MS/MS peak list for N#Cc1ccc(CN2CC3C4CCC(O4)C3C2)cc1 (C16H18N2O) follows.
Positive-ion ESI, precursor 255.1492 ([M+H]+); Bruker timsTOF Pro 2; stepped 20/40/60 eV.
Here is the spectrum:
82.065 (6, C5H8N+), 89.039 (35, C7H5+), 116.050 (91, C8H6N+), 138.092 (4, C8H12NO+), 139.099 (5, C8H13NO+), 159.092 (4, C10H11N2+), 237.139 (5, C16H17N2+), 255.150 (100, C16H19N2O+)
Ion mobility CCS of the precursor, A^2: 163.2
